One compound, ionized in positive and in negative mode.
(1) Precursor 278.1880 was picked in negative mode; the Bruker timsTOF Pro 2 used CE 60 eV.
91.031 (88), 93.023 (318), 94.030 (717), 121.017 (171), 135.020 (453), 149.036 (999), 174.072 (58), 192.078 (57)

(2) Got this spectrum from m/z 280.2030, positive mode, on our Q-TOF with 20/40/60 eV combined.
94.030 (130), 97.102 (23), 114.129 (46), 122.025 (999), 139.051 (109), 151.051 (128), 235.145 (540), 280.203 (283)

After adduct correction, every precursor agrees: 279.1953 from 278.1880 as [M-H]-; 279.1957 from 280.2030 as [M+H]+.
1. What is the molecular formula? C15H25N3O2
2. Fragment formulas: from the [M-H]- precursor, 149.036 C7H5N2O2-; 135.020 C6H3N2O2-; 121.017 C6H3NO2-; 94.030 C5H4NO-; 93.023 C5H3NO-
3. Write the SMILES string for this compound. CCC(CC)C(CNC(=O)c1ccc(O)nc1)N(C)C
